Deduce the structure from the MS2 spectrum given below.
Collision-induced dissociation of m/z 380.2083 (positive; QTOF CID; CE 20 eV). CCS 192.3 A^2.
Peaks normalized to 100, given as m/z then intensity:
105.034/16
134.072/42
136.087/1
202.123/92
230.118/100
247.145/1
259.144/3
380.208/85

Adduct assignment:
[M+H]+
Candidate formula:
C21H25N5O2
Molecular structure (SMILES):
C1Cc2nc(N)ncc2CN1C(=O)C1(C)CCCN(C(=O)c2ccccc2)C1
